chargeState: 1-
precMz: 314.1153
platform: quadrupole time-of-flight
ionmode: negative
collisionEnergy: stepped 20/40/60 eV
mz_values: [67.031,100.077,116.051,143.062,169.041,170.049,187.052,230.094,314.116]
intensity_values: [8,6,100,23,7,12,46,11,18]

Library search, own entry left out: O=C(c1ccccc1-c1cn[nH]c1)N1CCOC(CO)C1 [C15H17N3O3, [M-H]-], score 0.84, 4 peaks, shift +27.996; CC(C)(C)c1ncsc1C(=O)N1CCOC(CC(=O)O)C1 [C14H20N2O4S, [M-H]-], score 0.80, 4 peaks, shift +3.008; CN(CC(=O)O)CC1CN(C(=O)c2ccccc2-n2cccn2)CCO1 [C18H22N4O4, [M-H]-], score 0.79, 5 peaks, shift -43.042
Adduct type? [M-H]-
Mass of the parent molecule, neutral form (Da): 315.1219
Assigned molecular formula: C16H17N3O4
Top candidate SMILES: O=C(O)CC1CN(C(=O)c2ccccc2-n2cccn2)CCO1
